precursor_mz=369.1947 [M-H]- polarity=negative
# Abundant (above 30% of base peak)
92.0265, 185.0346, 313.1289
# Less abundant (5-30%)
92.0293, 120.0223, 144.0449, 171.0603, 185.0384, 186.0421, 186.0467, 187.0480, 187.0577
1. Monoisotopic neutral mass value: 370.2005
2. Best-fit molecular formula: C20H26N4O3
3. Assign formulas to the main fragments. 313.1289 C16H17N4O3-; 186.0421 C10H6N2O2-; 185.0346 C10H5N2O2-; 144.0449 C9H6NO-; 92.0265 C4H2N3-
4. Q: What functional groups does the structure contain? amide, tertiary amine, benzene ring, morpholine, pyrazole
5. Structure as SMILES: O=C(Nc1cnn(CCN2CCOCC2)c1)c1ccc(OCC2CC2)cc1
6. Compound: 4-(cyclopropylmethoxy)-N-{1-[2-(morpholin-4-yl)ethyl]-1H-pyrazol-4-yl}benzamide
7. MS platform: Bruker timsTOF Pro 2
8. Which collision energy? 60 eV
9. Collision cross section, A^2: 209.0
